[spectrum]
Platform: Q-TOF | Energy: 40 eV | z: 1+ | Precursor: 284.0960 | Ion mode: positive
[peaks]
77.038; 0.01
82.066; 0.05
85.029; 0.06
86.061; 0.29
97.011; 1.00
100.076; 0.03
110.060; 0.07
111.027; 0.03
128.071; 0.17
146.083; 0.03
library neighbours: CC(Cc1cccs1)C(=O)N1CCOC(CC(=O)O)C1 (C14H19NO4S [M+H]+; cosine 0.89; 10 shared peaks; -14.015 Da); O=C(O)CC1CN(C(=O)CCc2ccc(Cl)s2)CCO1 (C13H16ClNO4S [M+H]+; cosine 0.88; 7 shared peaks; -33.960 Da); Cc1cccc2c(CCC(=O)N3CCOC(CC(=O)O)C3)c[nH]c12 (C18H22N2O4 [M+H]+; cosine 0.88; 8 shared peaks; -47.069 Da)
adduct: [M+H]+
formula: C13H17NO4S
fragments: 128.071 C6H10NO2+, 111.027 C6H7S+, 110.060 C6H8NO+, 100.076 C5H10NO+, 97.011 C5H5S+, 86.061 C4H8NO+, 85.029 C4H5O2+, 82.066 C5H8N+
diagnostic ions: 100.076 = methylene-morpholinium
smiles: C1(CC(=O)O)CN(C(=O)CCc2cccs2)CCO1
